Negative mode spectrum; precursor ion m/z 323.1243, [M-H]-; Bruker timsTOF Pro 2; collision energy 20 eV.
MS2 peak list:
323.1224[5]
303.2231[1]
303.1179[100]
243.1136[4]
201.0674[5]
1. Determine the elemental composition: C16H21FN2O2S
2. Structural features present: amide; thioether; benzene ring; aryl fluoride
3. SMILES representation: CC(=O)Nc1cc(C(=O)N2CCSC(C(C)C)C2)ccc1F
